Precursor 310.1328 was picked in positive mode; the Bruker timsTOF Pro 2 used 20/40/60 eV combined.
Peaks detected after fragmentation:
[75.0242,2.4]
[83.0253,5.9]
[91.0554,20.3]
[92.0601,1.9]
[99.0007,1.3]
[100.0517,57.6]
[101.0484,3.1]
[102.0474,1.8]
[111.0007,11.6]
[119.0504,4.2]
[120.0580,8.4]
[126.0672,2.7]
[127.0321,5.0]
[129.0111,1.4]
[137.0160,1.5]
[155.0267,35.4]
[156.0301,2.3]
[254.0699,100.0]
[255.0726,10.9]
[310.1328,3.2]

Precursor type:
[M+H]+
Give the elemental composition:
C15H20ClN3O2
Assigned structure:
Cc1nn(C(C)(C)C)c(=O)n1CCOc1ccccc1Cl
